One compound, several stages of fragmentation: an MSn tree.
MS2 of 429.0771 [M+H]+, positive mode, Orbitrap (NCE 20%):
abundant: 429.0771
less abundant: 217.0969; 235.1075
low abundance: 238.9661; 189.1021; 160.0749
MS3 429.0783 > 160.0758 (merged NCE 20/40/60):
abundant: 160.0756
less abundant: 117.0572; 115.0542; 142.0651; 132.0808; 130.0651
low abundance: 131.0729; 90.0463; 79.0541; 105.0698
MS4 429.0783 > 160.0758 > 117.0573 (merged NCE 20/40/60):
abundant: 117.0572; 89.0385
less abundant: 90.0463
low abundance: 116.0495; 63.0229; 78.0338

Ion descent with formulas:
C22H19Cl2N2O3+ -(C12H9Cl2NO2)-> C10H10NO+ -(C2H3O)-> C8H7N+
1. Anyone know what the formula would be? C22H18Cl2N2O3
2. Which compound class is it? Cytisine and derivatives
3. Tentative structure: O=C(c1ccc(-c2c(Cl)cccc2Cl)o1)N1CC2CC(C1)c1cccc(=O)n1C2
